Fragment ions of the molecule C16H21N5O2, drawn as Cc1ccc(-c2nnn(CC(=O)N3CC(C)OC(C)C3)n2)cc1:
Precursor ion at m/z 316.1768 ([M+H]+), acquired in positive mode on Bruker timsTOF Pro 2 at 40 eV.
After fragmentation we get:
FAINT [below 5%] | 86.060 [C4H8NO+], 71.073 [C4H9N+], 84.081 [C5H10N+], 85.089 [C5H11N+], 118.067 [C8H8N+], 94.066 [C6H8N+], 98.097 [C6H12N+], 86.097 [C5H12N+]
MODERATE [5-30%] | 114.092 [C6H12NO+], 110.097 [C7H12N+], 70.065 [C4H8N+], 96.081 [C6H10N+]
INTENSE [above 30% of base peak] | 128.108 [C7H14NO+]
